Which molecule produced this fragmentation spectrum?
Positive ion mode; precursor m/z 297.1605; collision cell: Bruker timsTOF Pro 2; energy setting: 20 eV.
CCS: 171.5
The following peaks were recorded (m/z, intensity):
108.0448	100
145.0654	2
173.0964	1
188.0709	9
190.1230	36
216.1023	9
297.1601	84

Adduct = [M+H]+
Formula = C18H20N2O2
Smiles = Cc1[nH]ccc1C(=O)N1CCC2(CCc3ccccc3O2)C1
